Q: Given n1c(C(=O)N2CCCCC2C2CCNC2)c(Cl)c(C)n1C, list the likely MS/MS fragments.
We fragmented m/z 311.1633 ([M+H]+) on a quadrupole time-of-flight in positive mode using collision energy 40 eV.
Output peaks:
|#|m/z|intensity|annotation|
|-----|-----|-----|-----|
|1|311.164|3|C15H24ClN4O+|
|2|157.017|100|C6H6ClN2O+|
|3|138.128|9|C9H16N+|
|4|84.082|10|C5H10N+|
